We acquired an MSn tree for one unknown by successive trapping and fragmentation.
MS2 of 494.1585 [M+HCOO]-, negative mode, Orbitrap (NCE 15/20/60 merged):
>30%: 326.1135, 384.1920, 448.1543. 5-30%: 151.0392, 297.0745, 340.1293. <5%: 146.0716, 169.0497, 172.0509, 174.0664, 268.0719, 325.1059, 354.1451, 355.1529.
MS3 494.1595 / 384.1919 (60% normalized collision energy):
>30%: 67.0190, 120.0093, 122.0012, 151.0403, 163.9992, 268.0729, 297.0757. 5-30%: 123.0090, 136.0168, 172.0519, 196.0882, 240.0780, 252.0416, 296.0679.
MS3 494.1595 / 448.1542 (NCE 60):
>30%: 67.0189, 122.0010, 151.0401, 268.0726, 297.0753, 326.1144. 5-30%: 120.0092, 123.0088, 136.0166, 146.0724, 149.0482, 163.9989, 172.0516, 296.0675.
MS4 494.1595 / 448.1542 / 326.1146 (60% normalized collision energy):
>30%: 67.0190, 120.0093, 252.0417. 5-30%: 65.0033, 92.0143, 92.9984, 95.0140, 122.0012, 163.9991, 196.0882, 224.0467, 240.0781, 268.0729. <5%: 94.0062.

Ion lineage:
C22H28N3O8S-, minus CH2O4S gives C21H26N3O4-
C22H28N3O8S-, minus CH2O2 gives C21H26N3O6S-
Based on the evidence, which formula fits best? C21H27N3O6S
Translate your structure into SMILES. CCOc1cc(C(=O)Nc2ccc3c(c2)N(C)S(=O)(=O)N3C)cc(OCC)c1OCC
